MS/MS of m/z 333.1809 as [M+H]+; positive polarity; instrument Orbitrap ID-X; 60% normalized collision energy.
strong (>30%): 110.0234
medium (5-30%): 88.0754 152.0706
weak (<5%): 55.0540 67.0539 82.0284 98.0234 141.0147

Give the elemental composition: C18H24N2O4
Tentative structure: CCCC(C(=O)N1CCOCC1)N1C(=O)C2C3C=CC(C3)C2C1=O
